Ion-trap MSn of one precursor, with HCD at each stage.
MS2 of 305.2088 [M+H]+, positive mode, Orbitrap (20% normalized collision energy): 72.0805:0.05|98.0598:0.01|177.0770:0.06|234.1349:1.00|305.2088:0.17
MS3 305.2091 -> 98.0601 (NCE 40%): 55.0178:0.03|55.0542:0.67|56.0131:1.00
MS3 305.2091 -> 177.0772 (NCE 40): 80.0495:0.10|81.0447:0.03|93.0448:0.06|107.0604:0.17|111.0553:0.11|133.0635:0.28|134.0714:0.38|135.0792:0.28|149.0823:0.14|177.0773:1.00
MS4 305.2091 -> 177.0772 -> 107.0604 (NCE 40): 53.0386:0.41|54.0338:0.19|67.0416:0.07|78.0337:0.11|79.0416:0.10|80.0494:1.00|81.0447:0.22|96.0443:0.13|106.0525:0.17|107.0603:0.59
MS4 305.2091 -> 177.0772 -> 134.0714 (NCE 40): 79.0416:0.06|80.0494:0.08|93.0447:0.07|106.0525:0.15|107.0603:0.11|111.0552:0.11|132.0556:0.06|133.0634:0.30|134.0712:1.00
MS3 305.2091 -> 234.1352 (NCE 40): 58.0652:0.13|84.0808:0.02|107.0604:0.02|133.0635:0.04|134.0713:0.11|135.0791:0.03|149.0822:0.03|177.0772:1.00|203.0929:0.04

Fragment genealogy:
C15H25N6O+ -(C10H17N5)-> C5H8NO+
C15H25N6O+ -(C7H16N2)-> C8H9N4O+ -(C2H2N2O)-> C6H7N2+
C15H25N6O+ -(C7H16N2)-> C8H9N4O+ -(CHNO)-> C7H8N3+
C15H25N6O+ -(C4H9N)-> C11H16N5O+
Question: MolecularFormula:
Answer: C15H24N6O
Question: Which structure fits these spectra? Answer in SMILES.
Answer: CN1CCN(c2nccc(CNC(=O)N3CCCC3)n2)CC1
